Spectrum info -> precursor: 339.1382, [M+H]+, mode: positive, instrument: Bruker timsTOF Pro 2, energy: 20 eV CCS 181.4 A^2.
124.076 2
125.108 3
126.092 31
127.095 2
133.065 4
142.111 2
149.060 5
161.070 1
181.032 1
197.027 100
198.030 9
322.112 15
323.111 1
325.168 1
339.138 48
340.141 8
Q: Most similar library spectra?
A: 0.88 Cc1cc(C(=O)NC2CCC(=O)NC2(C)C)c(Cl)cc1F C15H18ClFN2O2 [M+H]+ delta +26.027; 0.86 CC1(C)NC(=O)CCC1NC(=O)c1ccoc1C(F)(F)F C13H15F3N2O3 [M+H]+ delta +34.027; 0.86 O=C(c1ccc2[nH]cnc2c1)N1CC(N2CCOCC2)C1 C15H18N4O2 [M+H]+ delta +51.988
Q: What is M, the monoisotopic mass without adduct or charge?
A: 338.1300
Q: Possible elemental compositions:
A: C13H23FN2O5S (-0.7 ppm), C16H22N2O4S (+2.6 ppm), C14H25ClFN2O2P (-5.0 ppm), C9H19FN8O3S (+7.2 ppm), C15H21F3O5 (-9.4 ppm); 68 CHNOPSFCl formulas within 10 ppm
Q: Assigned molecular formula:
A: C16H22N2O4S
Q: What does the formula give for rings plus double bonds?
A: 7
Q: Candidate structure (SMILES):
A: CC1(C)NC(=O)CCC1NS(=O)(=O)c1ccc2c(c1)CCCO2
